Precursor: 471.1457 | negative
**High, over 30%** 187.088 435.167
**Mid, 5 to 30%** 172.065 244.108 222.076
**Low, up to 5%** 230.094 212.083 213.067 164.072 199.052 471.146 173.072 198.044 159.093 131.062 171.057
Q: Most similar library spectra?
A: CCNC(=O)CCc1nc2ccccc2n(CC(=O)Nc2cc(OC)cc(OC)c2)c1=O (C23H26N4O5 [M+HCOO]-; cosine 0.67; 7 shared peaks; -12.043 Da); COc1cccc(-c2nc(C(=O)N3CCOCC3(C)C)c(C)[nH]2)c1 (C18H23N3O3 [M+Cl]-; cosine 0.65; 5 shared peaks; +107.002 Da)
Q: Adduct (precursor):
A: [M+Cl]-
Q: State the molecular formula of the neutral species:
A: C23H24N4O5
Q: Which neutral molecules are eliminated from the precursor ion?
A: ClH (hydrogen chloride) to 435.167
Q: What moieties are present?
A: ester, amide, benzene ring
Q: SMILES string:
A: CCOC(=O)c1cccc(NC(=O)Cn2c(=O)c(CCC(=O)NC)nc3ccccc32)c1
Q: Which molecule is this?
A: ETHYL 3-(2-{3-[2-(METHYLCARBAMOYL)ETHYL]-2-OXO-1,2-DIHYDROQUINOXALIN-1-YL}ACETAMIDO)BENZOATE
Q: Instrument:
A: Orbitrap ID-X
Q: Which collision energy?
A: NCE 15/20/60 merged
